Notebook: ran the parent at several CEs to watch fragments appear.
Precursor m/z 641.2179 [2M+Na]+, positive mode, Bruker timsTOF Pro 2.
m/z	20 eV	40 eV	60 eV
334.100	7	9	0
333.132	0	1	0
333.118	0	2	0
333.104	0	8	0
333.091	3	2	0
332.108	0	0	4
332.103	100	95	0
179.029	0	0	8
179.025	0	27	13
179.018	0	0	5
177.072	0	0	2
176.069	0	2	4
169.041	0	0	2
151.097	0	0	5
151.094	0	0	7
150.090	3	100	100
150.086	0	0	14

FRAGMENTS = 179.025 C6H8N2NaOS+
FORMULA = C14H19N3O3S
SMILES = O=C(Nc1nc2c(s1)COCC2)NC1CC(CO)C2CC12
NAME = 3-[(1S,2S,4R,5R)-4-(hydroxymethyl)bicyclo[3.1.0]hexan-2-yl]-1-{4H,6H,7H-pyrano[4,3-d][1,3]thiazol-2-yl}urea
